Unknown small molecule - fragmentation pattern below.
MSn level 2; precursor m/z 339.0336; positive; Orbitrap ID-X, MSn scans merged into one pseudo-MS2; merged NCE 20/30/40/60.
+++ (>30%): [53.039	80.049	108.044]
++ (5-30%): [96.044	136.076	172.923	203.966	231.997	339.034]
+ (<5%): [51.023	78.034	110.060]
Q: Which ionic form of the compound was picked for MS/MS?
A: [M+H]+
Q: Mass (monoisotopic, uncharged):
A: 338.0266
Q: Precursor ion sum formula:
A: C14H16BrN2O3+
Q: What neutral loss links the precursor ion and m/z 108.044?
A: C8H10BrNO2
Q: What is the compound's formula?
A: C14H15BrN2O3
Q: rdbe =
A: 8
Q: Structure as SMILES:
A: CCOc1ncccc1CN(C)C(=O)c1ccc(Br)o1
Q: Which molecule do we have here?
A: 5-BROMO-N-[(2-ETHOXYPYRIDIN-3-YL)METHYL]-N-METHYLFURAN-2-CARBOXAMIDE
